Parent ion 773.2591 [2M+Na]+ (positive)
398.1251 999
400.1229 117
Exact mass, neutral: 375.1350
Anyone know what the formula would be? C19H22ClN3O3
Precursor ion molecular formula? C38H44Cl2N6NaO6+
MS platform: Bruker timsTOF Pro 2
Which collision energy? 20/40/60 eV combined
Collision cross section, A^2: 257.4
